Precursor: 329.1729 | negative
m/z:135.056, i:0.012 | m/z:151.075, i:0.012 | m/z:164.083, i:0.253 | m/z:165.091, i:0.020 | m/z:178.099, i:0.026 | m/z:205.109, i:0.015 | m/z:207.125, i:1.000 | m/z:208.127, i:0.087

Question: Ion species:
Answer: [M-H]-
Question: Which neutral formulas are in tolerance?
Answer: C16H22N6O2 (-0.7 ppm), C8H27ClN10S (-8.4 ppm), C12H28ClFN4O3 (-9.8 ppm); 35 CHNOPSFCl formulas within 10 ppm
Question: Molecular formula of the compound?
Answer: C16H22N6O2
Question: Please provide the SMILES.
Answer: CN(C)c1nc(O)cc(C2CCN(C(=O)Cc3ccn(C)n3)C2)n1
Question: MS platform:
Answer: Bruker timsTOF Pro 2
Question: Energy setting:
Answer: 40 eV
Question: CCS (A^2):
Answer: 187.4
